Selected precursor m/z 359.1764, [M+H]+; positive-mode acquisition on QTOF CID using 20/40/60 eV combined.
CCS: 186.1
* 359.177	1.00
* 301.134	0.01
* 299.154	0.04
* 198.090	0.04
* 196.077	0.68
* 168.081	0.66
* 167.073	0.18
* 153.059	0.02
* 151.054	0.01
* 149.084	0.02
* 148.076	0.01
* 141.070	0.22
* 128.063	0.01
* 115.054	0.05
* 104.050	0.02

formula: C23H22N2O2
precursor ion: C23H23N2O2+
groups: amide, methoxy, benzene ring, pyridine
smiles: c1ccc2c(c1OC)N(C(=O)c1ccc(-c3ccccc3)nc1C)CCC2
name: 8-methoxy-1-(2-methyl-6-phenylpyridine-3-carbonyl)-1,2,3,4-tetrahydroquinoline
